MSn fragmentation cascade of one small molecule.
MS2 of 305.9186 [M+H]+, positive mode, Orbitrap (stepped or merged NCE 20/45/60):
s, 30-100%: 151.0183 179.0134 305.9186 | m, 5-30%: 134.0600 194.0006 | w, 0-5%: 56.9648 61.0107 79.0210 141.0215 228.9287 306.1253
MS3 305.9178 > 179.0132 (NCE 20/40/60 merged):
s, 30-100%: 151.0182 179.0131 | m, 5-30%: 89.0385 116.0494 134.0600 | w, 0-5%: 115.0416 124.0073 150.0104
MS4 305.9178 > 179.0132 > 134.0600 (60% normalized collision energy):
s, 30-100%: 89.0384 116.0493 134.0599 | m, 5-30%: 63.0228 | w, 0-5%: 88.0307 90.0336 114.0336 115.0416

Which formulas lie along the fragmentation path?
C9H6ClINO+ -(I)-> C9H6ClNO+
Q: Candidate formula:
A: C9H5ClINO
Q: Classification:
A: Quinolines and derivatives / Haloquinolines
Q: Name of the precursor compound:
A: clioquinol
Q: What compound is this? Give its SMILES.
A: Oc1c(I)cc(Cl)c2cccnc12
